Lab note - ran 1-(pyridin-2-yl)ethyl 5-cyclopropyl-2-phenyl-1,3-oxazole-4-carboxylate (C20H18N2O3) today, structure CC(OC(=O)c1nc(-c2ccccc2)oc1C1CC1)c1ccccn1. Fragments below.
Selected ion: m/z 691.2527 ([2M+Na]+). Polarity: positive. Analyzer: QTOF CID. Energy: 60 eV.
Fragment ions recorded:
# m/z	Abund	assignment
252.063	100	C13H11NNaO3+
357.122	73	C20H18N2NaO3+
208.074	13	C12H11NNaO+
Ion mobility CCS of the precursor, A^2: 245.7
